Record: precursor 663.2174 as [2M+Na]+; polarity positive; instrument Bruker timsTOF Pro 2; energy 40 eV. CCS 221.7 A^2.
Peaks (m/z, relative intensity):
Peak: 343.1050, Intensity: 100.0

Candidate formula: C14H16F4N2O2
Parent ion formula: C28H32F8N4NaO4+
